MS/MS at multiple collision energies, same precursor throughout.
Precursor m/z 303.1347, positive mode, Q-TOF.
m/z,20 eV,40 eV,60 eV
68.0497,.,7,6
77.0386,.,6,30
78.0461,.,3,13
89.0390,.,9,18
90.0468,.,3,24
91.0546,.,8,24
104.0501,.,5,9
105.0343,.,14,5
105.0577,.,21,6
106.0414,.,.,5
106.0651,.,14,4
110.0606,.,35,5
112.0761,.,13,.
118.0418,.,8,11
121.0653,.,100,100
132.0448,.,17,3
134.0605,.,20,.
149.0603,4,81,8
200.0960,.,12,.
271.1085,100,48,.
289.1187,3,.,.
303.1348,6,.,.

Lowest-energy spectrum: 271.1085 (C15H15N2O3+) on top. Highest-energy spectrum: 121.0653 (C8H9O+) on top.
ADDUCT: [M+H]+
FRAGMENTS: 271.1085 C15H15N2O3+, 200.0960 C12H12N2O+, 149.0603 C9H9O2+, 134.0605 C8H8NO+, 132.0448 C8H6NO+, 121.0653 C8H9O+, 118.0418 C8H6O+, 112.0761 C6H10NO+
FORMULA: C16H18N2O4
SMILES: N(Cc1ccc(C(=O)OC)cc1)C(=O)Cc1c(C)noc1C
